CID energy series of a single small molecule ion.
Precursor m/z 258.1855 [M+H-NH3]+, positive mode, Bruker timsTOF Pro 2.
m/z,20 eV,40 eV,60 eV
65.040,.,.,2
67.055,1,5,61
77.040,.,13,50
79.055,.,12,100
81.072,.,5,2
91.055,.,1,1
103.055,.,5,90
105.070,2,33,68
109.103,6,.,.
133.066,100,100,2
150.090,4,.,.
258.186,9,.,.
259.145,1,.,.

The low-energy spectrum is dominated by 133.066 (C9H9O+), the high-energy spectrum by 79.055 (C6H7+).
formula	C17H26N2O
smiles	O=C(NCC1CCC(CN)CC1)c1ccccc1CC
